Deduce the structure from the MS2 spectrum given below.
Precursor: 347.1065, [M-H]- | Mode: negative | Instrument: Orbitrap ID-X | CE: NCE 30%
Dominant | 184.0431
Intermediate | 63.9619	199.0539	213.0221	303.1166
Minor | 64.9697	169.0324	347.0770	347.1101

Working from [M-H]-: M = 347.1065 + 1.0073 = 348.1138 Da.
Within 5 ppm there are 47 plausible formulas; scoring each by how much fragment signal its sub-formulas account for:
C12H21ClN6O2S +0.7 ppm, 94%
C11H21N6O3PS +1.2 ppm, 94%
C17H20N2O4S -1.7 ppm, 100%
C15H14F2N6O2 -2.5 ppm, 94%
C10H20N8O2S2 -3.7 ppm, 100%
On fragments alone C17H20N2O4S and C10H20N8O2S2 are a draw. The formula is C17H20N2O4S (-1.7 ppm, RDBE 9).
Product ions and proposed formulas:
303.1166 C16H19N2O2S-, loss of carbon dioxide (CO2)
213.0221 C9H9O4S-, loss of C8H10N2
199.0539 C8H11N2O2S-, loss of C9H8O2
184.0431 C8H10NO2S-, loss of C9H9NO2
169.0324 C8H9O2S-, loss of C9H10N2O2
63.9619 O2S-, loss of C17H19N2O2
Likely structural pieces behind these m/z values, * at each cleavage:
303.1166 *c1cc(C)c(C)c(S(=O)(=O)NCc2ncccc2CC)c1
213.0221 *S(=O)(=O)c1cc(C(=O)O)cc(C)c1C
199.0539 *S(=O)(=O)NCc1ncccc1CC
184.0431 *NS(=O)(=O)c1cc(*)cc(C)c1C
Hence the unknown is CCc1cccnc1CNS(=O)(=O)c1cc(C(=O)O)cc(C)c1C, corresponding to C17H20N2O4S.
